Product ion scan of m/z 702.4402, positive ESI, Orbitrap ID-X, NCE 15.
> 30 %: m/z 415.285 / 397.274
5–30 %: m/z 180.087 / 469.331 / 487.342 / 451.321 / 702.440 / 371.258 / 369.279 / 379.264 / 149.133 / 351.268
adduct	[M+NH4]+
formula	C36H60O12
precursor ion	C36H64NO12+
groups	ester, alcohol, glycoside, steroid-type tetracycle
smiles	CC(CC(O)C(O)C(C)(C)O)C1CCC2(C)C3CCC4C(C)(C(=O)OC5OC(CO)C(O)C(O)C5O)C(O)CC(O)C45CC35CCC12C
